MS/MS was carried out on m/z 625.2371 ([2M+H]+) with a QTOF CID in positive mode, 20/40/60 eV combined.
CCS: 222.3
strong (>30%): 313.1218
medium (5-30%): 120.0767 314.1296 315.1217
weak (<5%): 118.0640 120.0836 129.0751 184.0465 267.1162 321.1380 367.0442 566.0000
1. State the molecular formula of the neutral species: C14H20N2O4S
2. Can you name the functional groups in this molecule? carboxylic acid; tertiary amine; sulfonamide; benzene ring; pyrrolidine
3. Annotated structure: CNS(=O)(=O)c1ccc(CN2CCCC2(C)C(=O)O)cc1
